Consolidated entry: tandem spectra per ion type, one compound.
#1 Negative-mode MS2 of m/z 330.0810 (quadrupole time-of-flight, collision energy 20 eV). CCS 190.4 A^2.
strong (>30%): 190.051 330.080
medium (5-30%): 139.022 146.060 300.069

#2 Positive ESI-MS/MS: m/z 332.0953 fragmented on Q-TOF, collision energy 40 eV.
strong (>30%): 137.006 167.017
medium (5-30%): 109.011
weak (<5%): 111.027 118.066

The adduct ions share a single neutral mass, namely 331.0883 from 330.0810 as [M-H]-; 331.0880 from 332.0953 as [M+H]+.
Molecular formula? C17H17NO4S
Q: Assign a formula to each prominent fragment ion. from the [M+H]+ precursor, 167.017 C8H7O2S+; 137.006 C7H5OS+; 109.011 C6H5S+
Elucidated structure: O=C(O)CCc1ccc(NC(=O)c2cc3c(s2)CCOC3)cc1
